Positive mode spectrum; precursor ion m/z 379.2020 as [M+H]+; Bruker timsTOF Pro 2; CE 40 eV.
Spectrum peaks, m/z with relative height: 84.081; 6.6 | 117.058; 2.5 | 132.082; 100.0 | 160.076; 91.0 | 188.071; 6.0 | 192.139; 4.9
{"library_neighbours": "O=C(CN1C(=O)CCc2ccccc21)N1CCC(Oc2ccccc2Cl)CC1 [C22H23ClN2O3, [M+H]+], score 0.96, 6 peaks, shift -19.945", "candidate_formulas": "C23H26N2O3 (+1.0 ppm), C17H32Cl2N4O (-1.6 ppm), C23H26F4 (-6.2 ppm), C18H32F2N2S2 (-7.3 ppm), C12H26N8O6 (-7.4 ppm); 63 CHNOPSFCl formulas within 10 ppm", "formula": "C23H26N2O3", "smiles": "N1(CC(=O)N2CCC(Oc3ccc(C)cc3)CC2)C(=O)CCc2ccccc21"}
